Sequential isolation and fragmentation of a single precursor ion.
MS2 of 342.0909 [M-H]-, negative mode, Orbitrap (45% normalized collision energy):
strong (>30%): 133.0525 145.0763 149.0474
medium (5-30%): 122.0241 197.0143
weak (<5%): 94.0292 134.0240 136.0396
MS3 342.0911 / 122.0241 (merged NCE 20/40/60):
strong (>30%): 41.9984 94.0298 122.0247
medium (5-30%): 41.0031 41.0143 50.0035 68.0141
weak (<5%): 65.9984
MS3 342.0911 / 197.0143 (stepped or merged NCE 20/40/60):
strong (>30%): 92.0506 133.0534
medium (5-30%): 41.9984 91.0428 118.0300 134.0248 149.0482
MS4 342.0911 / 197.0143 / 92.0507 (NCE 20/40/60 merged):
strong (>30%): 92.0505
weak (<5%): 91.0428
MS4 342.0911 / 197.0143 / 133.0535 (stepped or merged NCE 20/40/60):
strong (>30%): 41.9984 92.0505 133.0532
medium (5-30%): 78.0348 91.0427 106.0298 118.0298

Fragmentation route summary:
C17H16N3O3S-, minus C9H9N2 gives C8H7NO3S-, minus C2HO3S gives C6H6N-
C17H16N3O3S-, minus C9H9N2 gives C8H7NO3S-, minus O2S gives C8H7NO-
Proposed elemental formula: C17H17N3O3S. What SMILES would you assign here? CC(=O)Nc1ccc(S(=O)(=O)n2cnc3cc(C)c(C)cc32)cc1.
